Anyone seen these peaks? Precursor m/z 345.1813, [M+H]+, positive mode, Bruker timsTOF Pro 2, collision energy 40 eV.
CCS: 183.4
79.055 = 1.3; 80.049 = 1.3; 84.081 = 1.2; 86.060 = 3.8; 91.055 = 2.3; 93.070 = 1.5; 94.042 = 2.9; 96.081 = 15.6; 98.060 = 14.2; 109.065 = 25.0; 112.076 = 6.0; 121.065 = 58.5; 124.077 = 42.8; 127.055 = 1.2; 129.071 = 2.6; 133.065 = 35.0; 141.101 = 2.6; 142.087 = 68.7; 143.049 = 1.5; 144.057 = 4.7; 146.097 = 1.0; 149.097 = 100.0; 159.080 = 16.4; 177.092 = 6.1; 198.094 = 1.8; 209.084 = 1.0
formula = C19H24N2O4
fragments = 149.097 C10H13O+, 142.087 C7H12NO2+, 133.065 C9H9O+, 124.077 C7H10NO+, 121.065 C8H9O+
groups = amide, lactam, alcohol, methoxy, benzene ring
smiles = COc1ccc(C2(C(=O)N3CC(N4CCCC4=O)C3)CC(O)C2)cc1
